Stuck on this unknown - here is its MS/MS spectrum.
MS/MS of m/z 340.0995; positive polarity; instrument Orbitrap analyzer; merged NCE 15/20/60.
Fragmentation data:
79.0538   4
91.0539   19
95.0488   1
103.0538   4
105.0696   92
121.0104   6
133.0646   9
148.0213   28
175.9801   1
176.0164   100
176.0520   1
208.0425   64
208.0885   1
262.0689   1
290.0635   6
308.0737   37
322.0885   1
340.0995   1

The [M+H]+ assignment implies a neutral mass of 340.0995 - 1.0073 = 339.0922 Da.
Of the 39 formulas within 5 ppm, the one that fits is C19H17NO3S (-2.0 ppm, RDBE 12).
Identify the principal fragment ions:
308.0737 C18H14NO2S+, loss of methanol (CH4O)
208.0425 C10H10NO2S+, loss of C9H8O
176.0164 C9H6NOS+, loss of C10H12O2
148.0213 C8H6NS+, loss of C11H12O3
105.0696 C8H9+, loss of C11H9NO3S
Fragments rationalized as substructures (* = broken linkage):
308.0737 *C(=O)c1sc2ccccc2c1NC(=O)CCc1ccccc1
208.0425 *Nc1c(C(=O)OC)sc2ccccc12
148.0213 *Nc1c(*)sc2ccccc12
105.0696 *CCc1ccccc1
With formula C19H17NO3S, the structure that explains the spectrum is COC(=O)c1sc2ccccc2c1NC(=O)CCc1ccccc1.
